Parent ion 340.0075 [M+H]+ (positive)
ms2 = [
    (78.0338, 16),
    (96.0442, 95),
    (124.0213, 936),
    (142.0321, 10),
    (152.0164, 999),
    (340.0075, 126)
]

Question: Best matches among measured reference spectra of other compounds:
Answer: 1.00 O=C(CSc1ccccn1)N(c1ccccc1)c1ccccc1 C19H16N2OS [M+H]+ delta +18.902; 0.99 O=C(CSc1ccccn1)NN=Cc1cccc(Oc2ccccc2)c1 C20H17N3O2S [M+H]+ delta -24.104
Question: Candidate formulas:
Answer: C9H7F6NO4S (+0.7 ppm), C14H11Cl2N3OS (+0.7 ppm), C15H8F3NOS2 (+0.8 ppm), C12H13Cl2FNO3P (+2.4 ppm), C14H4F3NO6 (+3.4 ppm); 50 CHNOPSFCl formulas within 5 ppm
Question: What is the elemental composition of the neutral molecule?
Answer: C14H11Cl2N3OS
Question: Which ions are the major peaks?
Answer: 152.0164 C7H6NOS+, 124.0213 C6H6NS+
Question: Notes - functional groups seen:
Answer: amide, thioether, benzene ring, pyridine, aryl chloride
Question: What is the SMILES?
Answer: O=C(CSc1ccccn1)NN=Cc1ccc(Cl)c(Cl)c1
Question: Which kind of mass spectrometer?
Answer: Orbitrap ID-X
Question: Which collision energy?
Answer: merged NCE 15/20/60
